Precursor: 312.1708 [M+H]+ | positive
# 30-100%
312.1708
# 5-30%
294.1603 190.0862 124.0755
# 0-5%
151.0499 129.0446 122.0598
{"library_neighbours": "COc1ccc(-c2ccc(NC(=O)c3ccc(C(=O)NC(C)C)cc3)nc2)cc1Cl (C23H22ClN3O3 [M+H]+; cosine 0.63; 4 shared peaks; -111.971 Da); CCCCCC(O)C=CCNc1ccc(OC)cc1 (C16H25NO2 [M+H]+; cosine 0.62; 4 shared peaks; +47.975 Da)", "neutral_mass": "311.1634", "candidate_formulas": "C10H23ClFN7O (-0.5 ppm), C18H21N3O2 (+0.5 ppm), C13H22ClN7 (+3.2 ppm); 13 CHNOPSFCl formulas within 5 ppm", "formula": "C18H21N3O2", "fragments": "294.1603 C18H20N3O+; 190.0862 C11H12NO2+", "smiles": "Cc1cc(C)nc(NC(=O)c2ccc(C(=O)NC(C)C)cc2)c1", "instrument": "Orbitrap ID-X", "collision_energy": "20% (normalized)"}
